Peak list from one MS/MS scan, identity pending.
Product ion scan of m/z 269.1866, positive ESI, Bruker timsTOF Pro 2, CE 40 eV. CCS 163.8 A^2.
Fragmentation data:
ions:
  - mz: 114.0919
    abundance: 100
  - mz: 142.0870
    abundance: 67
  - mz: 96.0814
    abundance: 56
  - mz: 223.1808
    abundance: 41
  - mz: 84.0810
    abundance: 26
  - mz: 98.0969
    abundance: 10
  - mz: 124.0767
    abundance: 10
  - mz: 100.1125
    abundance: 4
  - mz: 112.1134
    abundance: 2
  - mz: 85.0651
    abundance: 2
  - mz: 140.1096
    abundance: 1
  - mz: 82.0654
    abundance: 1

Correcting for [M+H]+, the parent compound comes out at 269.1866 - 1.0073 = 268.1793 Da.
With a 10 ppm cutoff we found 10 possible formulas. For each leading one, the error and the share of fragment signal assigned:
C7H24N8OS -0.2 ppm, 66%
C14H24N2O3 +2.4 ppm, 100%
C8H25N6O2P +6.2 ppm, 58%
C12H21FN6 -6.9 ppm, 76%
No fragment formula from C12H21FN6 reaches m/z 142.0870, yet C14H24N2O3 explains it as C7H12NO2+.
Formula C14H24N2O3 matches the most product ion signal (+2.4 ppm, 4 rings plus double bonds).
Explained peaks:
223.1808 C13H23N2O+, loss of formic acid (or H2O + CO) (CH2O2)
142.0870 C7H12NO2+, loss of C7H13NO
124.0767 C7H10NO+, loss of C7H15NO2
114.0919 C6H12NO+, loss of C8H13NO2
100.1125 C6H14N+, loss of C8H11NO3
98.0969 C6H12N+, loss of C8H13NO3
96.0814 C6H10N+, loss of C8H15NO3
84.0810 C5H10N+, loss of C9H15NO3
Everything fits 1-[2-(azepan-1-yl)-2-oxoethyl]-2-methylpyrrolidine-2-carboxylic acid, C14H24N2O3, SMILES O=C(CN1CCCC1(C)C(=O)O)N1CCCCCC1.
